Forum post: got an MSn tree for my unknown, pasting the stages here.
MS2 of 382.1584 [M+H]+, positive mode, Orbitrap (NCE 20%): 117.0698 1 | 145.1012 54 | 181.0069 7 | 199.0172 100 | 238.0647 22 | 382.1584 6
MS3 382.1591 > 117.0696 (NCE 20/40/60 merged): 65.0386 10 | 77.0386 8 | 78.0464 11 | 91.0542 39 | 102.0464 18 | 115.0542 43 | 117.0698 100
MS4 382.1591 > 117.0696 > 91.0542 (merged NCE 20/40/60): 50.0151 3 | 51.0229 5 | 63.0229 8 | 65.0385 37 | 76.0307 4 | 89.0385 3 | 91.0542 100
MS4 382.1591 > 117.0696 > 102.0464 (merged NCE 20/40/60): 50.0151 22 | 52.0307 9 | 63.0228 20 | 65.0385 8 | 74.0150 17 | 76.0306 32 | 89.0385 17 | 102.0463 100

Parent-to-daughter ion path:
C21H24N3O2S+ -(C12H15N3O2S)-> C9H9+ -(C2H2)-> C7H7+
C21H24N3O2S+ -(C12H15N3O2S)-> C9H9+ -(CH3)-> C8H6+
1. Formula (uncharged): C21H23N3O2S
2. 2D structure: Cc1ccccc1C1CC(N(C(=O)c2cnc3n(c2=O)CCS3)C2CC2)C1
3. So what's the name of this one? N-cyclopropyl-N-[3-(2-methylphenyl)cyclobutyl]-5-oxo-2H,3H,5H-[1,3]thiazolo[3,2-a]pyrimidine-6-carboxamide
